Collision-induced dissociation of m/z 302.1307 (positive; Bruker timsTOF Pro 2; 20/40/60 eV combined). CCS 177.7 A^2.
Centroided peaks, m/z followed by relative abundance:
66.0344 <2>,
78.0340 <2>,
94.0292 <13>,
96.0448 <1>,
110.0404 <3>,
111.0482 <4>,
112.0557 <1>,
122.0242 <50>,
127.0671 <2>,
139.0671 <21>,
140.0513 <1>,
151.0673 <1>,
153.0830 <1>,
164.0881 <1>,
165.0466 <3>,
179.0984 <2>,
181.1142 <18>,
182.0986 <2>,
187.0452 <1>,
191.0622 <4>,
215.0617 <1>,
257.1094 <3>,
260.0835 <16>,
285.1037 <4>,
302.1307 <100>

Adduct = [M+H]+
Formula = C16H16FN3O2
Smiles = O=C(Nc1cc(F)cc(N2CCCC2)c1)c1ccc(O)nc1
Name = N-[3-fluoro-5-(pyrrolidin-1-yl)phenyl]-6-hydroxypyridine-3-carboxamide
